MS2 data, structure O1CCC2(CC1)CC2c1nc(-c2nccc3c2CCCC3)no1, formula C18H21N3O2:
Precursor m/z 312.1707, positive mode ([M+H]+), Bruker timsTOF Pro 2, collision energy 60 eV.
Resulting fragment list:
strong (>30%): 77.0399 [C6H5+] 91.0555 [C7H7+] 130.0662 [C9H8N+] 142.0535 [C9H6N2+] 157.0770
medium (5-30%): 79.0552 [C6H7+] 103.0553 [C8H7+] 117.0580 [C8H7N+] 132.0816 [C9H10N+] 146.0719 [C8H8N3+] 155.0613 174.1034 [C10H12N3+]
Collision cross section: 179.3
